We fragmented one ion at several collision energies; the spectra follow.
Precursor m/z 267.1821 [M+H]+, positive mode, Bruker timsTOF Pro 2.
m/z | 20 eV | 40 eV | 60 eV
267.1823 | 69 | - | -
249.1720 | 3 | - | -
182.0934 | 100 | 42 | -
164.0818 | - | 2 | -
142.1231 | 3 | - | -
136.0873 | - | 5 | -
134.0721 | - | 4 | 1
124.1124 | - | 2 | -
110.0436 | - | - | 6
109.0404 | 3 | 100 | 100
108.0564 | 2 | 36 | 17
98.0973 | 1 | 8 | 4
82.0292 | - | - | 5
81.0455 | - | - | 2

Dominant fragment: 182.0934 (C8H12N3O2+) at low energy, 109.0404 (C5H5N2O+) at high energy.
Q: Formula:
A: C13H22N4O2
Q: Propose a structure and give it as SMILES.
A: Cn1cc(C(=O)NC(CO)CN2CCCCC2)cn1
Q: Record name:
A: N-[1-hydroxy-3-(piperidin-1-yl)propan-2-yl]-1-methyl-1H-pyrazole-4-carboxamide
